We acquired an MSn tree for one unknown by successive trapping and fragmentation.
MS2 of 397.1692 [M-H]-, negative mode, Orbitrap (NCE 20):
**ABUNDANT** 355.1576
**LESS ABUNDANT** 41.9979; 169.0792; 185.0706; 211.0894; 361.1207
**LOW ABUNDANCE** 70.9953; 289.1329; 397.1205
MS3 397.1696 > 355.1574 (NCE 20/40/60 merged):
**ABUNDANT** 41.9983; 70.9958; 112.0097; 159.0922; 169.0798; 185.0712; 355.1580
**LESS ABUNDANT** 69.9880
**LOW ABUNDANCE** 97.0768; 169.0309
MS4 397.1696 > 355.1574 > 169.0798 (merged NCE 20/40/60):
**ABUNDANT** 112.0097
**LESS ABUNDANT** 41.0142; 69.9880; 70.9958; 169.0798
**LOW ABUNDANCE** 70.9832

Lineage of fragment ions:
C21H25N4O2S- -(C2H2O)-> C19H23N4OS- -(C11H10N2O)-> C8H13N2S-
Formula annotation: C21H26N4O2S. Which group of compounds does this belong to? Organoheterocyclic compounds > Indoles and derivatives > Indoles. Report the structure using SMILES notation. CC(=O)N(CC(C)C)c1nc(C)c(C(=O)NCCc2c[nH]c3ccccc23)s1.
